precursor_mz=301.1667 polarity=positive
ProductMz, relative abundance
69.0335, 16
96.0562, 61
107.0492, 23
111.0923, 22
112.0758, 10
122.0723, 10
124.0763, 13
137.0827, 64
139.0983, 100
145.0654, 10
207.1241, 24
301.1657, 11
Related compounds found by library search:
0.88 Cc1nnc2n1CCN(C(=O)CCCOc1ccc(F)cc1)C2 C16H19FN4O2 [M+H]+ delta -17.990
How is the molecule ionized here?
[M+H]+
What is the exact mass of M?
300.1586
Possible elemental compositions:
C13H21FN4O3 (-1.2 ppm), C16H20N4O2 (+2.7 ppm), C12H26ClFN2O3 (-7.2 ppm); 25 CHNOPSFCl formulas within 10 ppm
Determine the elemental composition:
C16H20N4O2
Major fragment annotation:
139.0983 C6H11N4+, 137.0827 C6H9N4+, 96.0562 C4H6N3+
Enter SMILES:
Cc1nnc2n1CCN(C(=O)CCCOc1ccccc1)C2
Instrument:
Bruker timsTOF Pro 2
Which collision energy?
40 eV
Collision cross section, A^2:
162.5
